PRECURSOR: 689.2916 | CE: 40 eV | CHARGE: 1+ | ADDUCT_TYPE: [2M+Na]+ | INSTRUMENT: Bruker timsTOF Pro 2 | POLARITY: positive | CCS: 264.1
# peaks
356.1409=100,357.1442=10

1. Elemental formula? C17H23N3O2S
2. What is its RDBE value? 8
